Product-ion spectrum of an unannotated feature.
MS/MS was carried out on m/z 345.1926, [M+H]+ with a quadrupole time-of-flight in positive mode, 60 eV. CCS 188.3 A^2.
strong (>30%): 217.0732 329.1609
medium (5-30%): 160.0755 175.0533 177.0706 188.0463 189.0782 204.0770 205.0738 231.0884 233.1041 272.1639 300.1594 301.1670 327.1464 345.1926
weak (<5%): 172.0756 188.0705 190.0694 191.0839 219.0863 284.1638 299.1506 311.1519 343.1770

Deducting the [M+H]+ adduct from the precursor gives 345.1926 - 1.0073 = 344.1853 Da.
10 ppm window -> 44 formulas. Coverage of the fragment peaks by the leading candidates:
C11H24N10OS -0.6 ppm, 92%
C18H24N4O3 +1.4 ppm, 90%
C14H28F3N2O2P +3.7 ppm, 88%
Tie-break: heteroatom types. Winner C18H24N4O3 (+1.4 ppm, RDBE 9); runner-up C11H24N10OS needs more element kinds.
Explaining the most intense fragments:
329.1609 C17H21N4O3+, loss of CH4
301.1670 C16H21N4O2+, loss of C2H4O
233.1041 C11H13N4O2+, loss of C7H12O
231.0884 C11H11N4O2+, loss of C7H14O
217.0732 C10H9N4O2+, loss of C8H16O
205.0738 C9H9N4O2+, loss of C9H16O
204.0770 C10H10N3O2+, loss of C8H15NO
189.0782 C9H9N4O+, loss of C9H16O2
188.0463 C9H6N3O2+, loss of C9H19NO
Rough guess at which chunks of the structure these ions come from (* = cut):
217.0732 *N(*)c1nc(N)c2cc(OC)c(OC)cc2n1
204.0770 *c1nc(N)c2cc(OC)c(OC)cc2n1
Candidate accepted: COc1cc2nc(N3CC4CCCC(C3)C4O)nc(N)c2cc1OC, C18H24N4O3.
